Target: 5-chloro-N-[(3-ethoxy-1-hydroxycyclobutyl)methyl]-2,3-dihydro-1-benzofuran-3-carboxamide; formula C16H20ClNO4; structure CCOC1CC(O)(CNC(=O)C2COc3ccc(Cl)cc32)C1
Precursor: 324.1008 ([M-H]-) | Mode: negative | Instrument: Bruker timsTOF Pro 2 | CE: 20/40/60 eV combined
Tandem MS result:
peaks <- data.frame(mz = c(96.0459, 98.0619, 124.0403, 153.0114, 166.9906, 167.0267, 179.9970, 181.0065, 217.0416, 235.0534, 260.0481, 278.0592, 324.1012),
  intensity = c(10, 10, 10, 49, 22, 7, 6, 11, 10, 5, 37, 78, 100))
CCS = 179.2
